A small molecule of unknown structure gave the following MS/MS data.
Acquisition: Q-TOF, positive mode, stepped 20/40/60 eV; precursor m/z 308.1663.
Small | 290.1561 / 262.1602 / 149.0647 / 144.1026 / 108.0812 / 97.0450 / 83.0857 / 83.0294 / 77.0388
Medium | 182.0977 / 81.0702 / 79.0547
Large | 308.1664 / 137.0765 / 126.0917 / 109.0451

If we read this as [M+H]+, the neutral should be 308.1663 - 1.0073 = 307.1590 Da.
Accurate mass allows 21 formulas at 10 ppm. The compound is C17H22FNO3 (+2.1 ppm, 7 rings plus double bonds).
Diagnostic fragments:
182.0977 C10H13FNO+, loss of C7H10O2
137.0765 C9H10F+, loss of C8H13NO3
126.0917 C7H12NO+, loss of C10H11FO2
109.0451 C7H6F+, loss of C10H17NO3; fluorobenzyl
81.0702 C6H9+, loss of C11H14FNO3
Explained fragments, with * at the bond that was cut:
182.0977 *NC(=O)C(C)(C)c1cccc(F)c1
137.0765 *C(C)(C)c1cccc(F)c1
81.0702 *C1CCC(*)CC1
What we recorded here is 4-[2-(3-fluorophenyl)-2-methylpropanamido]cyclohexane-1-carboxylic acid, with formula C17H22FNO3 and SMILES CC(C)(C(=O)NC1CCC(C(=O)O)CC1)c1cccc(F)c1.
